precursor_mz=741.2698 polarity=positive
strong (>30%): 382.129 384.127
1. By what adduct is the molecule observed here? [2M+Na]+
2. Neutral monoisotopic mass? 359.1401
3. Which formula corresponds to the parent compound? C19H22ClN3O2
4. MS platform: Bruker timsTOF Pro 2
5. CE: stepped 20/40/60 eV
6. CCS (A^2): 277.8
